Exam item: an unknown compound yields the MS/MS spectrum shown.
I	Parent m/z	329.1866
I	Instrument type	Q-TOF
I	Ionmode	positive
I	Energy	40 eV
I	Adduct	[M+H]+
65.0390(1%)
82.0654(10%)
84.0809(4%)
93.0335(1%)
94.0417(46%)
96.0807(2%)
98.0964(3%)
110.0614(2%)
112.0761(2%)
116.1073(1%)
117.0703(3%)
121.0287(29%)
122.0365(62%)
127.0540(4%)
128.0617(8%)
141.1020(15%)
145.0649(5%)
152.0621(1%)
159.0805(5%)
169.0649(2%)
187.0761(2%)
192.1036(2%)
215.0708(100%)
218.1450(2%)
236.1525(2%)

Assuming [M+H]+, subtracting the adduct gives 329.1866 - 1.0073 = 328.1793 Da for the neutral.
The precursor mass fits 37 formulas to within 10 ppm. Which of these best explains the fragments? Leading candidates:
C12H24N8OS -0.2 ppm, 98%
C19H24N2O3 +1.9 ppm, 99%
C13H25N6O2P +5.1 ppm, 98%
Scoring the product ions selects C19H24N2O3 (mass error +1.9 ppm, RDBE 9).
Interpreting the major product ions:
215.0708 C13H11O3+, loss of C6H14N2
159.0805 C11H11O+, loss of C8H14N2O2
145.0649 C10H9O+, loss of C9H16N2O2
141.1020 C7H13N2O+, loss of C12H12O2
128.0617 C10H8+, loss of C9H17N2O3
122.0365 C7H6O2+, loss of C12H19N2O
121.0287 C7H5O2+, loss of C12H20N2O
94.0417 C6H6O+, loss of C13H19N2O2
82.0654 C5H8N+, loss of C14H17NO3
Candidate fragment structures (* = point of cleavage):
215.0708 *C(=O)c1cc(COc2ccccc2)c(C)o1
141.1020 *C(=O)N1CCC(CNC)C1
122.0365 *Cc1cc(C(*)=O)oc1C
121.0287 *Cc1cc(C(*)=O)oc1C
Solution: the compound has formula C19H24N2O3 and SMILES CNCC1CCN(C(=O)c2cc(COc3ccccc3)c(C)o2)C1.
